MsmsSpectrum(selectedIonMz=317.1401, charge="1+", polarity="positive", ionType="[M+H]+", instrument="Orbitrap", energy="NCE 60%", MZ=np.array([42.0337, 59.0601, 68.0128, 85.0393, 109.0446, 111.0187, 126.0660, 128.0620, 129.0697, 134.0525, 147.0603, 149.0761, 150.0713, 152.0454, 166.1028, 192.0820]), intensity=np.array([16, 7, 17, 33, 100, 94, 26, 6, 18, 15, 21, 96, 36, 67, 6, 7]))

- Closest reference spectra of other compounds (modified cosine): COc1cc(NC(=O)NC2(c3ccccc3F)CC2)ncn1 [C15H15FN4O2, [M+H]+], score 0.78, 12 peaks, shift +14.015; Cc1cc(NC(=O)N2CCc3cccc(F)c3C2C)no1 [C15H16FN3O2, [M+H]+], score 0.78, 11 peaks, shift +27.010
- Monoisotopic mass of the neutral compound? 316.1336
- Which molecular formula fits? C16H17FN4O2
- 2D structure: COc1cc(NC(=O)N2CCc3cccc(F)c3C2C)ncn1
